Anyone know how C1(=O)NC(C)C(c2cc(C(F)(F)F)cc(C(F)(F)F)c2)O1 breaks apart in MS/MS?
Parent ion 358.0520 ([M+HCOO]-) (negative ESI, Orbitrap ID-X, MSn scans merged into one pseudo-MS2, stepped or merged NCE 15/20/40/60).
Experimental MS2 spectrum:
mz,intensity,formula
41.998,96,CNO-
44.998,24,CHO2-
155.012,5,C8H2F3-
175.018,5,C8H3F4-
193.008,4,C8H2F5-
195.024,7,C8H4F5-
213.014,14,C8H3F6-
224.033,3,C11H5F3NO-
244.039,4,C11H6F4NO-
264.045,7,C11H7F5NO-
284.051,21,C11H8F6NO-
312.046,100,C12H8F6NO2-
